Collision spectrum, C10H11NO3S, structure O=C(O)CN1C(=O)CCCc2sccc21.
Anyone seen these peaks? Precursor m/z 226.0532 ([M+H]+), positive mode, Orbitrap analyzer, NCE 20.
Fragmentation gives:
152.0528 9 C8H10NS+
180.0478 100 C9H10NOS+
208.0428 13 C10H10NO2S+
226.0533 7 C10H12NO3S+
